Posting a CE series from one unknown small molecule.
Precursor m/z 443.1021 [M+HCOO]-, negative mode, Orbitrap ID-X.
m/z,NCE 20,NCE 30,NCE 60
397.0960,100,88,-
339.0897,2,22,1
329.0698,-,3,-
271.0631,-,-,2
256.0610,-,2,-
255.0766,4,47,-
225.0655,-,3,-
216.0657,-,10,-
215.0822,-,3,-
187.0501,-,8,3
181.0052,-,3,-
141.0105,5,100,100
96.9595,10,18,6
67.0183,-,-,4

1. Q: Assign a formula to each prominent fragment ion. 397.0960 C21H18ClN2O4-; 339.0897 C19H16ClN2O2-; 255.0766 C14H11N2O3-
2. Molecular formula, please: C21H19ClN2O4
3. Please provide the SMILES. Cc1ccc(NC(=O)c2ccco2)cc1NC(=O)COc1ccc(Cl)cc1C
